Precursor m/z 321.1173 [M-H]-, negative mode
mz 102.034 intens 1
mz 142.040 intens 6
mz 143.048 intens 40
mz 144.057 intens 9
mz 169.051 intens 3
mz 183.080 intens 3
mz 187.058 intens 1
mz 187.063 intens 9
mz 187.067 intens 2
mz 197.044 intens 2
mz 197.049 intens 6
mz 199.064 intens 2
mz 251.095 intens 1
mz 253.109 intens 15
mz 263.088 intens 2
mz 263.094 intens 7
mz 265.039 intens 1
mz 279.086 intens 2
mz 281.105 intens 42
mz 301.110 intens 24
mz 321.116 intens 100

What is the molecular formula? C15H16F2N4O2. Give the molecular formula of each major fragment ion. 301.110 C15H14FN4O2-; 281.105 C15H13N4O2-; 253.109 C14H13N4O-; 144.057 C8H6N3-; 143.048 C10H7O-. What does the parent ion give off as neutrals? FH (hydrogen fluoride) to 301.110. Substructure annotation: amide; alcohol; benzene ring; piperidine. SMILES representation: O=C(c1cccc(-c2ncn[nH]2)c1)N1CCC(O)(C(F)F)CC1. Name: 4-(difluoromethyl)-1-[3-(1H-1,2,4-triazol-5-yl)benzoyl]piperidin-4-ol. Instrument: Bruker timsTOF Pro 2. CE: stepped 20/40/60 eV. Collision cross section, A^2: 177.1.
